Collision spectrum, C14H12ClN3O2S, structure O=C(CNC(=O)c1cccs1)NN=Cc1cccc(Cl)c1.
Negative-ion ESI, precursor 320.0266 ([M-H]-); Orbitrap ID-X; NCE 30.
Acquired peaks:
99.0193 ... 100 [C3H3N2O2-]; 153.0216 ... 47 [C7H6ClN2-]; 165.9958 ... 27 [C7H4NO2S-]
183.0224 ... 25; 116.9564 ... 10; 182.0145 ... 9
41.9980 ... 8 [CNO-]; 236.0220 ... 6 [C10H7ClN3O2-]; 320.0261 ... 3 [C14H11ClN3O2S-]
133.0400 ... 3; 82.9955 ... 3 [C4H3S-]; 125.0154 ... 2
117.0450 ... 2 [C7H5N2-]
